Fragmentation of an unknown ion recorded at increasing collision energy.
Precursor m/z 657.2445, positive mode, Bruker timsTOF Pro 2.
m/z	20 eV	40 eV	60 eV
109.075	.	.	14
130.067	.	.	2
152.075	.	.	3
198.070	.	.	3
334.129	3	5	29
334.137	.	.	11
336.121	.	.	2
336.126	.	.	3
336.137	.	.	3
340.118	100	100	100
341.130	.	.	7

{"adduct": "[2M+Na]+", "fragments": "340.118 C18H15N5NaO+", "formula": "C18H15N5O", "smiles": "Cc1c(C(=O)Nc2cccc3[nH]ccc23)cnn1-c1ccccn1"}
